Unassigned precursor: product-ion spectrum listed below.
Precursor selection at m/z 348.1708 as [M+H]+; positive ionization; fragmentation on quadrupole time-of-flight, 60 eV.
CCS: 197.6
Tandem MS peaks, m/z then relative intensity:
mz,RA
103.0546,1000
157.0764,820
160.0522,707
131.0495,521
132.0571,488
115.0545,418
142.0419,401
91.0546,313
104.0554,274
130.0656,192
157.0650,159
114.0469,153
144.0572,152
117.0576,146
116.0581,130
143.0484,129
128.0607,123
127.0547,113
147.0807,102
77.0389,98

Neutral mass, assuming [M+H]+: 348.1708 - 1.0073 = 347.1635 Da.
Mass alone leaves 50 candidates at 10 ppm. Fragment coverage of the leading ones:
C21H21N3O2 +0.4 ppm, 94%
C11H19F2N9O2 +1.6 ppm, 79%
C18H22FN3O3 -2.9 ppm, 94%
C16H22ClN7 +2.9 ppm, 84%
C14H18FN9O +4.9 ppm, 81%
Rather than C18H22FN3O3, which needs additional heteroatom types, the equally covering C21H21N3O2 is selected (+0.4 ppm, RDBE 13).
Product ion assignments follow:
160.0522 C8H6N3O+, loss of C13H16O
157.0764 C10H9N2+, loss of C11H13NO2
132.0571 C7H6N3+, loss of C14H16O2
131.0495 C9H7O+, loss of C12H15N3O
103.0546 C8H7+, loss of C13H15N3O2
Our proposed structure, COc1ccc(C2CC2C(=O)NCc2ncc(-c3ccccc3)[nH]2)cc1, matches the formula C21H21N3O2.
